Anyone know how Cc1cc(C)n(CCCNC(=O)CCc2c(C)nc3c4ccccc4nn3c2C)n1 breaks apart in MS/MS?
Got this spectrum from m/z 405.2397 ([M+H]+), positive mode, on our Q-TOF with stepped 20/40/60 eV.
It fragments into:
405.2406	100
387.2288	3
309.1710	23
281.1396	10
252.1133	39
224.1182	3
210.1029	64
195.0798	2
181.0878	2
167.0731	3
158.0718	3
137.1077	38
109.0764	8
